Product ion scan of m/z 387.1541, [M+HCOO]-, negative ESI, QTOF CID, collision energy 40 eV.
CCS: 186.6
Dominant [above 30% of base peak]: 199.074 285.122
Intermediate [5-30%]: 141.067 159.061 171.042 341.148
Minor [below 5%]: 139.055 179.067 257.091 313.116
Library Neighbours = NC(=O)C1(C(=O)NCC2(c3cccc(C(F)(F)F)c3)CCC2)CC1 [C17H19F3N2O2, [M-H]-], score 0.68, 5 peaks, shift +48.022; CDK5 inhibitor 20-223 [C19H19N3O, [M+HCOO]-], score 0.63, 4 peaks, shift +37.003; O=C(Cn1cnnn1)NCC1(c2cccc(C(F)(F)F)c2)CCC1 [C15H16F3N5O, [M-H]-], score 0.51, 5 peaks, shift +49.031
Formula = C17H21F3N2O2
Fragments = 341.148 C17H20F3N2O2-, 285.122 C14H16F3N2O-, 199.074 C11H10F3-, 171.042 C9H6F3-, 141.067 C6H9N2O2-
Groups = amide, benzene ring, trifluoromethyl
Smiles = CCC(=O)NCC(=O)NCC1(c2cccc(C(F)(F)F)c2)CCC1
Name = N-{[({1-[3-(trifluoromethyl)phenyl]cyclobutyl}methyl)carbamoyl]methyl}propanamide
